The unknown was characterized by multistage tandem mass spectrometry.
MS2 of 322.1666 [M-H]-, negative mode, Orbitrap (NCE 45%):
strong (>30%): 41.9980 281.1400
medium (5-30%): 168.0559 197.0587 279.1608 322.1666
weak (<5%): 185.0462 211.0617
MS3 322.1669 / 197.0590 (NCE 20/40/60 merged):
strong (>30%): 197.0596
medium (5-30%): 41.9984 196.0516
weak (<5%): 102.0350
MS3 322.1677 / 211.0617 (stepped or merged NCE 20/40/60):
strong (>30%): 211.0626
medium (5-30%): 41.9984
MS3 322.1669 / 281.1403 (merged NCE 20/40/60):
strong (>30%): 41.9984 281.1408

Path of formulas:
C18H20N5O-, minus C7H13N gives C11H7N4O-
C18H20N5O-, minus C2H3N gives C16H17N4O-
FORMULA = C18H21N5O
SMILES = Cc1nnc(-c2nnc(NCC3CCCCC3)c3ccccc23)o1
NAME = N-(CYCLOHEXYLMETHYL)-4-(5-METHYL-1,3,4-OXADIAZOL-2-YL)PHTHALAZIN-1-AMINE
